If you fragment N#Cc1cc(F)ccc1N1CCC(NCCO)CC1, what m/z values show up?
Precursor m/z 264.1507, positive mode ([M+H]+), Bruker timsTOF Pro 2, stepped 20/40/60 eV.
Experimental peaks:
(264.151,595) C14H19FN3O+ | (203.099,1000) C12H12FN2+ | (187.070,77) | (186.071,153) C12H9FN+ | (185.064,96) C12H8FN+ | (175.069,74) C10H8FN2+ | (174.067,43) | (161.057,46) | (149.052,125) C8H6FN2+ | (147.036,157) C8H4FN2+ | (120.025,49) C7H3FN+
Collision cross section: 156.6
